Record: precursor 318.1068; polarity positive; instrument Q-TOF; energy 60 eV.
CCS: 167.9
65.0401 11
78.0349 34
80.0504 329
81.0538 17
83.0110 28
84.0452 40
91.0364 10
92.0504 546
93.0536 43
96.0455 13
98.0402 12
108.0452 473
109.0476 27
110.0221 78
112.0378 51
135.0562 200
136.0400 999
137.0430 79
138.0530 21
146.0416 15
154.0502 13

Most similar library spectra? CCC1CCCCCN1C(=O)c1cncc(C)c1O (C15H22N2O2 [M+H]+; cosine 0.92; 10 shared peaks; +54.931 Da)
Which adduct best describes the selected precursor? [M+H]+
Which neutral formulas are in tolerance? C13H14F3N3O3 (+2.5 ppm), C13H17F2N3O2S (-4.5 ppm), C8H17F2N5O4S (+8.2 ppm); 52 CHNOPSFCl formulas within 10 ppm
Neutral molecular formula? C13H14F3N3O3
Exercise: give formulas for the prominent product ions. 112.0378 C3H5F3N+, 110.0221 C3H3F3N+, 84.0452 C4H6NO+
Output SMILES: O=C(NC1CCN(CC(F)(F)F)C1=O)c1cncc(C)c1O
